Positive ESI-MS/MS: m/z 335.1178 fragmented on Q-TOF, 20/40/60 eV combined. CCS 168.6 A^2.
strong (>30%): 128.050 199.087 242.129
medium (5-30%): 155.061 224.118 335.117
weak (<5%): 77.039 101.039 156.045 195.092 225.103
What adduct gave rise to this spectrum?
[M+H]+
Formula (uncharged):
C15H18N4O3S
Moieties:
amide; sulfonamide; benzene ring; pyridine; piperazine
Enter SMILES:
S(=O)(=O)(NC)N1CCN(C(=O)c2nccc3ccccc23)CC1
